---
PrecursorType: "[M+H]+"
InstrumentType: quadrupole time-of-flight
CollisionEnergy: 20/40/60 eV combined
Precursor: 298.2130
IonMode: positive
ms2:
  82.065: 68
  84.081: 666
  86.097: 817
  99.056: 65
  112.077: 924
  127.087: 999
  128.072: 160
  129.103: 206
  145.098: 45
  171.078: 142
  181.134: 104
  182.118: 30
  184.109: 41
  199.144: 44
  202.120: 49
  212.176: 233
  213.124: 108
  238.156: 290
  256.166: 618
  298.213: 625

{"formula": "C15H27N3O3", "fragments": "127.087 C6H11N2O+, 112.077 C6H10NO+, 86.097 C5H12N+", "smiles": "CC(C)OC(=O)N1CCC(NC(=O)N(C)CC2CC2)CC1", "name": "propan-2-yl 4-{[(cyclopropylmethyl)(methyl)carbamoyl]amino}piperidine-1-carboxylate"}
